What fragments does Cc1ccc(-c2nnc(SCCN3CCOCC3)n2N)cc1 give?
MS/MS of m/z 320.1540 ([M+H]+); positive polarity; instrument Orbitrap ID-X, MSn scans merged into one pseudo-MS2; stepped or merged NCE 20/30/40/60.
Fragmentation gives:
low abundance at m/z 44.049 55.042 68.049 84.081 220.090.
less abundant at m/z 42.034 56.049 70.065 98.096 320.154.
abundant at m/z 114.091.
